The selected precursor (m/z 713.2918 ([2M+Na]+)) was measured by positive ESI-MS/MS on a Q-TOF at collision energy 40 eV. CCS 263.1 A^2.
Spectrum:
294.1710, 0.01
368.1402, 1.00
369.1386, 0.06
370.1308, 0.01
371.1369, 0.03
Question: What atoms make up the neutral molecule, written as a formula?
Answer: C18H23N3O2S
